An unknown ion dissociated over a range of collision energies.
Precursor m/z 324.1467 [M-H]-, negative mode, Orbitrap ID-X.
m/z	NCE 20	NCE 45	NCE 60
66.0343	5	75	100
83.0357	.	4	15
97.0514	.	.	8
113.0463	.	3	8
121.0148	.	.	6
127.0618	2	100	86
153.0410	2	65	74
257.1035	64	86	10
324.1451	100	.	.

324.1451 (C17H18N5O2-) rules the low-energy spectrum, and 66.0343 (C4H4N-) rules the high-energy one.
{"fragments": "257.1035 C13H13N4O2-; 153.0410 C5H5N4O2-; 127.0618 C4H7N4O-; 83.0357 C2H3N4-; 66.0343 C4H4N-", "formula": "C17H19N5O2", "smiles": "COCc1nc(NC(=O)CC(c2ccccc2)n2cccc2)n[nH]1"}
